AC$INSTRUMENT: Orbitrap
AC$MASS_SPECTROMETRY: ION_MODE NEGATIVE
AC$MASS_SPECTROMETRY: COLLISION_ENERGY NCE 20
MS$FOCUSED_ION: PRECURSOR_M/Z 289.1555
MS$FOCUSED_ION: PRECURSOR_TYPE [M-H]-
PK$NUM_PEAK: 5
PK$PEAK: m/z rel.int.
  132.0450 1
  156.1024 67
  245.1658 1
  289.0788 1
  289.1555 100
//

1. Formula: C16H22N2O3
2. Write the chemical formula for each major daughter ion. 156.1024 C8H14NO2-
3. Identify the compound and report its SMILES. O=C(O)CCC1CCCN(C(=O)CCc2cccnc2)C1
